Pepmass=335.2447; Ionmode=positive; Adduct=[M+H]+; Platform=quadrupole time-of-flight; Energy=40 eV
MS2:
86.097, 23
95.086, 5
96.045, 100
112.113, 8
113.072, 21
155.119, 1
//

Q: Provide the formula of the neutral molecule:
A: C18H30N4O2
Q: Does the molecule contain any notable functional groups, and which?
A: tertiary amine, urea, piperidine
Q: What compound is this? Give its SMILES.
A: C1CCCCC1(CNC(=O)NCc1ncoc1C)N1CCCCC1
